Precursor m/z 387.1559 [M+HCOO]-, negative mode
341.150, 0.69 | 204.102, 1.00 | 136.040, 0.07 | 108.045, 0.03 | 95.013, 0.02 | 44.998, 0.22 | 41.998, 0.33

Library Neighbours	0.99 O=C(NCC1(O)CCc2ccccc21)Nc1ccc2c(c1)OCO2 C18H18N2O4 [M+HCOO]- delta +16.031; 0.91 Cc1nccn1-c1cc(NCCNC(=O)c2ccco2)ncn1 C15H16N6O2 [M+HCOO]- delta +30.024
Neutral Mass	342.1580
Formula	C19H22N2O4
Fragments	341.150 C19H21N2O4-; 204.102 C12H14NO2-; 136.040 C7H6NO2-; 108.045 C6H6NO-; 44.998 CHO2-; 41.998 CNO-
Neutral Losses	CH2O2 (formic acid from the adduct) to 341.150
Groups	alcohol, urea, benzene ring
Smiles	CC(O)(CCc1ccccc1)CNC(=O)Nc1ccc2c(c1)OCO2
Instrument	Orbitrap ID-X
Collision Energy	NCE 15/20/60 merged
